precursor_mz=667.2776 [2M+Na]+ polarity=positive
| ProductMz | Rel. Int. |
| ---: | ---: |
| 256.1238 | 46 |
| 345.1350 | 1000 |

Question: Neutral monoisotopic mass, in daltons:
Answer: 322.1448
Question: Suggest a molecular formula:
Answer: C17H23ClN2O2
Question: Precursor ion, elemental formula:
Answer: C34H46Cl2N4NaO4+
Question: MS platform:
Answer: Bruker timsTOF Pro 2
Question: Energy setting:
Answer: stepped 20/40/60 eV
Question: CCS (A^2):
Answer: 254.1
